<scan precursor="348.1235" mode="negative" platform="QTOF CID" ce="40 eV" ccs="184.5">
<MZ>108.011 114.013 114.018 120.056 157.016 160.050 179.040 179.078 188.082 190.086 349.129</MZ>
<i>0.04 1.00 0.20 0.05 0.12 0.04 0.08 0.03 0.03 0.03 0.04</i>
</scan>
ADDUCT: [M-H]-
FORMULA: C16H20ClN5O2
SMILES: Cn1ccnc1C1C(NC(=O)c2cc(Cl)cn2C)CCC(=O)N1C
